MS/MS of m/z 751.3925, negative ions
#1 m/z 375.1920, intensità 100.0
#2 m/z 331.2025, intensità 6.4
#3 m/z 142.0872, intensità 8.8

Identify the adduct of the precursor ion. [2M-H]-. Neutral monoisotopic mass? 376.1998. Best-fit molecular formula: C20H28N2O5. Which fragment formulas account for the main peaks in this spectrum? 375.1920 C20H27N2O5-; 331.2025 C19H27N2O3-; 142.0872 C7H12NO2-. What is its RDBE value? 8. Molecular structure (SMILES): CCOc1ccccc1C(CC(=O)N1CCCC(C(=O)O)C1C)NC(C)=O. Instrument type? Bruker timsTOF Pro 2. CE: 40 eV. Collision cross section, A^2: 276.1.
